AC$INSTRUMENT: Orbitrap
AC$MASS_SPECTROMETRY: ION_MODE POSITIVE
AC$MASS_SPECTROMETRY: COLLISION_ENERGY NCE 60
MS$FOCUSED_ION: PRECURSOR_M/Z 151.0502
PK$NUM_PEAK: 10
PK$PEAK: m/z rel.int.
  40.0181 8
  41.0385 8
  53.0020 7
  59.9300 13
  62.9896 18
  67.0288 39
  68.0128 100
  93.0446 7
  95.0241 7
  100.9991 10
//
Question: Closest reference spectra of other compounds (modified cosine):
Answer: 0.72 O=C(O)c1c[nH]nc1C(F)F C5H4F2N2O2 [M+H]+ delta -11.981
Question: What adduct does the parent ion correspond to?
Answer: [M+H-H2O]+
Question: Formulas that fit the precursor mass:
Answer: C7H8N2O3 (0.0 ppm), C5H10F2N2S (+1.3 ppm)
Question: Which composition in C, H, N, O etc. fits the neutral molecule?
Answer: C7H8N2O3
Question: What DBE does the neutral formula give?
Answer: 5
Question: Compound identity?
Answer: 6,7-dihydro-5H-pyrazolo[5,1-b][1,3]oxazine-2-carboxylic acid
Question: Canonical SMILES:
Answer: O=C(O)c1cc2n(n1)CCCO2
